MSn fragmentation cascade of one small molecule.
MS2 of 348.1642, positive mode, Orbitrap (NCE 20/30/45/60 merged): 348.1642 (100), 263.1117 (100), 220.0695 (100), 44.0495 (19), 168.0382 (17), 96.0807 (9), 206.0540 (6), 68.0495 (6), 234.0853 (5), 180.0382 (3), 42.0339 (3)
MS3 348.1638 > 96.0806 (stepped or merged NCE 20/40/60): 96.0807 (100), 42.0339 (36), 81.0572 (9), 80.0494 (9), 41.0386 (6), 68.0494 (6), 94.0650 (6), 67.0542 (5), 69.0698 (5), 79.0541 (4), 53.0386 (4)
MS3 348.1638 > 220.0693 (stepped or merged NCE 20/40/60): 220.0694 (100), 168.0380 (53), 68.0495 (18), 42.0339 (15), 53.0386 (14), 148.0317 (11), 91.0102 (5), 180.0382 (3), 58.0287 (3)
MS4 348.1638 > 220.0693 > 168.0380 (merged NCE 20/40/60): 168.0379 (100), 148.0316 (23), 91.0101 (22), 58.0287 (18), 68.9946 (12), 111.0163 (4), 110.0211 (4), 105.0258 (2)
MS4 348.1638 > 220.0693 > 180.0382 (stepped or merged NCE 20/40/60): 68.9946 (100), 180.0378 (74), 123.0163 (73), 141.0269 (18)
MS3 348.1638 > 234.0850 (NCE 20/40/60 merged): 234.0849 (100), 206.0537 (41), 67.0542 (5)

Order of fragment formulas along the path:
C14H21F3N5O2+ -(C8H11F3N4O2)-> C6H10N+
C14H21F3N5O2+ -(C6H12N2O)-> C8H9F3N3O+ -(C4H4)-> C4H5F3N3O+
C14H21F3N5O2+ -(C6H12N2O)-> C8H9F3N3O+ -(C3H4)-> C5H5F3N3O+
C14H21F3N5O2+ -(C5H10N2O)-> C9H11F3N3O+
Determine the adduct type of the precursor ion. [M+H]+
So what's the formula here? C14H20F3N5O2
Identify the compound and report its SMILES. Cn1c(C(F)(F)F)nn(C2CCN(CC(=O)NC3CC3)CC2)c1=O
